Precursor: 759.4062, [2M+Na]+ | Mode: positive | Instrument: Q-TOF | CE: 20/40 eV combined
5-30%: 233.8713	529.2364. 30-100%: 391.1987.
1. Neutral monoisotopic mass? 368.2100
2. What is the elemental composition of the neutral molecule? C22H28N2O3
3. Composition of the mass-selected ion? C44H56N4NaO6+
4. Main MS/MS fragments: 391.1987 C22H28N2NaO3+
